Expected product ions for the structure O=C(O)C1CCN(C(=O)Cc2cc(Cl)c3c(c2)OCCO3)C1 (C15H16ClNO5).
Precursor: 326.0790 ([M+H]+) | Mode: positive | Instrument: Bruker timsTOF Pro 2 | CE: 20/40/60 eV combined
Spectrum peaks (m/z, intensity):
peak_mz:
183.022; 326.079; 116.071; 98.061; 157.006; 155.027; 91.055; 165.011; 111.000; 138.996; 197.037; 70.066; 127.032
Rel. Int.:
100; 91; 51; 23; 23; 11; 9; 7; 4; 3; 3; 2; 2
assignment:
-; C15H17ClNO5+; C5H10NO2+; C5H8NO+; C7H6ClO2+; C8H8ClO+; C7H7+; C9H6ClO+; C6H4Cl+; C7H4ClO+; C10H10ClO2+; C4H8N+; C7H8Cl+
